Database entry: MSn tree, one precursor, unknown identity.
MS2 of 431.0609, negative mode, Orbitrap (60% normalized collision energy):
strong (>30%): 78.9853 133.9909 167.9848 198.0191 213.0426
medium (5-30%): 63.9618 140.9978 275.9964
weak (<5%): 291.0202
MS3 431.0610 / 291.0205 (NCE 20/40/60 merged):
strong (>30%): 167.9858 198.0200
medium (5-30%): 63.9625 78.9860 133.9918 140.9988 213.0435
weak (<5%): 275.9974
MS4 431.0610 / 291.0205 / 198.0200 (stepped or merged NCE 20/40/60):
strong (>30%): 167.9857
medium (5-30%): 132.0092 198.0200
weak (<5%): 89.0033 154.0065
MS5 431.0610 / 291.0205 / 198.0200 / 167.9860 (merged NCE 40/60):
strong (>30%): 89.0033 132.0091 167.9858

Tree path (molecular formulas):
C18H21Cl2N2O4S-, minus C8H9Cl gives C10H12ClN2O4S-
{"adduct": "[M+Cl]-", "formula": "C18H21ClN2O4S", "smiles": "N(CCc1ccccc1)(CC(=O)Nc1ccc(OC)c(Cl)c1)S(C)(=O)=O"}
